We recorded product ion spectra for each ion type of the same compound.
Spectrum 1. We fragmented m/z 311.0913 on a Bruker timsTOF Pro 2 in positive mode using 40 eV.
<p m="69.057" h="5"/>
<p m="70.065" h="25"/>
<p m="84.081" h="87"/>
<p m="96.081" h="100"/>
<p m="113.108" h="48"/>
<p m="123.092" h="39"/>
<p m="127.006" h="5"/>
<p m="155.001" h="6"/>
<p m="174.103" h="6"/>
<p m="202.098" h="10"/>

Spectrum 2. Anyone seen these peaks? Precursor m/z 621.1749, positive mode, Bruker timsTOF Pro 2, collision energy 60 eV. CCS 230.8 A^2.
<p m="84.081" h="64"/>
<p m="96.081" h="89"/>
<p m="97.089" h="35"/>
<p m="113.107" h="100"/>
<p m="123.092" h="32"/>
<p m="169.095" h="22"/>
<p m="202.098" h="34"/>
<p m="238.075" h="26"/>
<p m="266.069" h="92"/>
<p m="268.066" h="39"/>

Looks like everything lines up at 310.0840 from 311.0913 as [M+H]+, 310.0838 from 621.1749 as [2M+H]+ neutral.
FORMULA	C13H15ClN4O3
FRAGMENTS	from the [2M+H]+ precursor, 266.069 C12H13ClN3O2+, 113.107 C6H13N2+, 97.089 C6H11N+, 96.081 C6H10N+, 84.081 C5H10N+
SMILES	O=C1C(N)CCCCN1Cc1nc(-c2ccc(Cl)o2)no1
